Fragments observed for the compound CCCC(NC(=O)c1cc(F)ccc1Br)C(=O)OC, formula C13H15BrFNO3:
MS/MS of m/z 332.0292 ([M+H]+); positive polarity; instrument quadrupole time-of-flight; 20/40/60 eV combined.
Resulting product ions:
{"x": [94.022, 172.940, 200.936, 272.008],
 "int": [17, 38, 100, 29]}
CCS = 160.1
